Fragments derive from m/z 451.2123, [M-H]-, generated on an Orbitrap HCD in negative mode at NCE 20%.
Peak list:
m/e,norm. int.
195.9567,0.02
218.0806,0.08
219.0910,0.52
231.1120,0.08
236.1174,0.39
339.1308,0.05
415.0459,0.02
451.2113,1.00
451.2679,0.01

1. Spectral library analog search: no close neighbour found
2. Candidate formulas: C19H36N2O8S (+0.8 ppm), C18H34FN4O6P (-0.9 ppm), C28H28N4O2 (-3.6 ppm), C20H37O9P (+4.5 ppm), C25H31F3O4 (+4.7 ppm); 76 CHNOPSFCl formulas within 5 ppm
3. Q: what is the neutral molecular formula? C28H28N4O2
4. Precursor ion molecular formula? C28H27N4O2-
5. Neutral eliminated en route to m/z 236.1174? C13H13NO2
6. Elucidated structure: CC(C)C(C(=O)NC(Cc1ccccc1)c1nc2ccccc2[nH]1)N1Cc2ccccc2C1=O
